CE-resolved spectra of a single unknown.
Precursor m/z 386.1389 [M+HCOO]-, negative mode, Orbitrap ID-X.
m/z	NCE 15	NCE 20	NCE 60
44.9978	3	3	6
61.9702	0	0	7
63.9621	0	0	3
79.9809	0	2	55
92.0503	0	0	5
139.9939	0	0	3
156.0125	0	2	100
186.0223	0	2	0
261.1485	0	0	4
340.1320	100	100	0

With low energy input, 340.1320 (C15H22N3O4S-) is the prominent product ion; with high energy input, 156.0125 (C6H6NO2S-) is.
{"fragments": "340.1320 C15H22N3O4S-, 156.0125 C6H6NO2S-, 79.9809 H2NO2S-", "formula": "C15H23N3O4S", "class": "Benzenoids > Benzene and substituted derivatives > Benzenesulfonamides", "smiles": "CCN1CCCC1CNC(=O)c1cc(S(N)(=O)=O)ccc1OC", "name": "Levosulpiride"}
